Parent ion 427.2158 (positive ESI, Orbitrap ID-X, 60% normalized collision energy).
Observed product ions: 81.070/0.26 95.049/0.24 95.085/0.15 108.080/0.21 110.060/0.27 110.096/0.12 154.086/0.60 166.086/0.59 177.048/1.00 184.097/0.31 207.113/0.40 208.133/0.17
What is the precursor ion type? [M+H]+
Determine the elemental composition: C23H30N4O2S
Candidate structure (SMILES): O=C1C2CCCCC2C(=O)N1CCCCN1CCN(c2nsc3ccccc23)CC1
Give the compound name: Perospirone
